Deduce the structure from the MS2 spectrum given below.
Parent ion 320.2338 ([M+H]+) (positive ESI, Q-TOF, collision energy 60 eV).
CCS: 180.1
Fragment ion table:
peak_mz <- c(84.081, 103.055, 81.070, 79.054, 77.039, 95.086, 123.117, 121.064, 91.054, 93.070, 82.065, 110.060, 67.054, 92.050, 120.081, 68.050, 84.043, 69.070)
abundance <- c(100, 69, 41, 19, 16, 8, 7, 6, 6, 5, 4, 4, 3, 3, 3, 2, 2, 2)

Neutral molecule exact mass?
319.2260
Precursor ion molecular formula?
C18H30N3O2+
Assign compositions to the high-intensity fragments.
103.055 C8H7+, 84.081 C5H10N+, 81.070 C6H9+, 79.054 C6H7+, 77.039 C6H5+
Deduce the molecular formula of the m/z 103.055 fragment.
C8H7+
From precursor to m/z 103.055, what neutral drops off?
C10H23N3O2
Structurally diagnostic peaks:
91.054 = benzyl/tropylium, 84.081 = tetrahydropyridinium (piperidine type), 77.039 = phenyl
What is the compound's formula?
C18H29N3O2
Compute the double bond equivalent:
6
Functional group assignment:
alcohol, secondary amine, urea, benzene ring, piperidine
Q: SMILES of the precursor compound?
CC1(C)CC(NC(=O)NC(CO)c2ccccc2)CC(C)(C)N1
